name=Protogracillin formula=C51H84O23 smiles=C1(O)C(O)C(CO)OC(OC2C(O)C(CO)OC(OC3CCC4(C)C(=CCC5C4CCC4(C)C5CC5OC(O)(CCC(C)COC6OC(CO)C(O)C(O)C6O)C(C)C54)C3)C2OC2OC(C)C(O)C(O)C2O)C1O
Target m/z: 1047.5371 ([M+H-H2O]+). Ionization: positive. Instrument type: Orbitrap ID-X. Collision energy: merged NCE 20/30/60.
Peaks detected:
peaks = {69.0695: 12, 71.0488: 38, 85.0281: 100, 109.0645: 15, 115.0751: 14, 127.0386: 14, 129.0543: 54, 145.0493: 17, 147.0649: 36, 157.1008: 11, 167.1065: 21, 253.1950: 77, 271.2059: 62, 309.1180: 18, 397.3098: 25, 415.3206: 54}
